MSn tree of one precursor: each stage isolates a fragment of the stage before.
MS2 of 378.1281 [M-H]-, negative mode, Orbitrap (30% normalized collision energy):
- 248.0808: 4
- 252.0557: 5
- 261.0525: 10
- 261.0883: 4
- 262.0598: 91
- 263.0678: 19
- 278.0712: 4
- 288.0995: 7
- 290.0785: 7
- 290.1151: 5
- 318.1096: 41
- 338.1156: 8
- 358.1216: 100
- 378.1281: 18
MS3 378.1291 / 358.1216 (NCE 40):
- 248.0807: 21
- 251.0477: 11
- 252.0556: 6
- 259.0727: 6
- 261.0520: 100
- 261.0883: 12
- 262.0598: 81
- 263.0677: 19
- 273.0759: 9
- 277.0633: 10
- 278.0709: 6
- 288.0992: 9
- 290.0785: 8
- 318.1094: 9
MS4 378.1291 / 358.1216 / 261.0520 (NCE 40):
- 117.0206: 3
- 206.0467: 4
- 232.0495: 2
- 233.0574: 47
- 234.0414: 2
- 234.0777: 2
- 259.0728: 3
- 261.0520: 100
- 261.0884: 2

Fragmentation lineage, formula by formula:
C16H15F3N7O-, minus FH gives C16H14F2N7O-
{"formula": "C16H16F3N7O", "smiles": "N#Cc1cnc(Nc2cc(NCC3CNCCO3)c(C(F)(F)F)cn2)cn1"}
